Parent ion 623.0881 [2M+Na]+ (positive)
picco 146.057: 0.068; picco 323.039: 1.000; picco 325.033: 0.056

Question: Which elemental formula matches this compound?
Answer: C11H10F2N4O2S
Question: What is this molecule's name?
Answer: 4-(2,3-difluorobenzenesulfonyl)-4H,5H,6H,7H-[1,2,4]triazolo[1,5-a]pyrimidine
Question: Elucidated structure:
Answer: O=S(=O)(c1cccc(F)c1F)N1CCCn2ncnc21
Question: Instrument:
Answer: Bruker timsTOF Pro 2
Question: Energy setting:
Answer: 20/40/60 eV combined
Question: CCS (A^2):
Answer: 226.3
